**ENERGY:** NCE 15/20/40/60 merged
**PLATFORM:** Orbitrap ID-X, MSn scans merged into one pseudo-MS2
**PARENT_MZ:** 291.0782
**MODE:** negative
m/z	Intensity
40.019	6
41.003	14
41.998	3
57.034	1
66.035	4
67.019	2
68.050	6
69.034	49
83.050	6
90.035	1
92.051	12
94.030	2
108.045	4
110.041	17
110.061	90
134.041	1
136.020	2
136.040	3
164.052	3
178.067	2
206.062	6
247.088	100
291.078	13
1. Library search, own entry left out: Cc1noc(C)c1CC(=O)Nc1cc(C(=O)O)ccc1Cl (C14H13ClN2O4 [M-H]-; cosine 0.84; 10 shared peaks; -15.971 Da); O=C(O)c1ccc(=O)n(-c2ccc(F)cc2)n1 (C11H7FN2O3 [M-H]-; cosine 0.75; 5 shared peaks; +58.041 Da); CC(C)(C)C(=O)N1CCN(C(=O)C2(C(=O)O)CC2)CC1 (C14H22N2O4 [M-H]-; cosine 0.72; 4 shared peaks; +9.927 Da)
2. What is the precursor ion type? [M-H]-
3. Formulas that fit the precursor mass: C10H12N8OS (0.0 ppm), C9H14ClFN6O2 (+1.4 ppm), C14H13FN2O4 (-1.6 ppm), C7H19ClFN4O3P (-4.3 ppm), C8H19Cl2FN4O2 (-4.9 ppm); 21 CHNOPSFCl formulas within 5 ppm
4. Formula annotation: C14H13FN2O4
5. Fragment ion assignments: 247.088 C13H12FN2O2-; 110.061 C6H8NO-; 110.041 C6H5FN-; 92.051 C6H6N-; 41.003 C2HO-
6. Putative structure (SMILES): Cc1noc(C)c1CC(=O)Nc1ccc(F)c(C(=O)O)c1
